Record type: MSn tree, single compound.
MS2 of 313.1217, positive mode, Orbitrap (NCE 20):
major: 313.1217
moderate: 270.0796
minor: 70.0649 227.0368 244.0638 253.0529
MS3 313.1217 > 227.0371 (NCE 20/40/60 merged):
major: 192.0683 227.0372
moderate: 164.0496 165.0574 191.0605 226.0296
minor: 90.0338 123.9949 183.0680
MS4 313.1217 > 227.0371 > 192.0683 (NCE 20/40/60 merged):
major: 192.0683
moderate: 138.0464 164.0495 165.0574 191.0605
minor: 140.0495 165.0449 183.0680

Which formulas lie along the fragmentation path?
C17H18ClN4+ -(C4H10N2)-> C13H8ClN2+ -(Cl)-> C13H8N2+
1. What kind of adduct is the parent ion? [M+H]+
2. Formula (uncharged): C17H17ClN4
3. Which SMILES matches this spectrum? Clc1ccc2c(c1)N=C(N1CCNCC1)c1ccccc1N2
4. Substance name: N-Desmethylclozapine
